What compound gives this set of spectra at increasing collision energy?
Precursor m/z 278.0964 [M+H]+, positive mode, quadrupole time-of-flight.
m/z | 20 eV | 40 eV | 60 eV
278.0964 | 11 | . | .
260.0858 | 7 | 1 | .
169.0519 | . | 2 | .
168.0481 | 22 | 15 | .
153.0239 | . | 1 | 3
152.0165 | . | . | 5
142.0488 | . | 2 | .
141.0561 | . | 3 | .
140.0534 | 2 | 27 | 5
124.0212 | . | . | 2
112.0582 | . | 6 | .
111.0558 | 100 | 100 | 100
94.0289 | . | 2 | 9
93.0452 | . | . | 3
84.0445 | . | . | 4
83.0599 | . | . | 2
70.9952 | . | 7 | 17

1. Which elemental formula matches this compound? C13H15N3O2S
2. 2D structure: CC(C)c1nc(CC(=O)Nc2cnccc2O)cs1
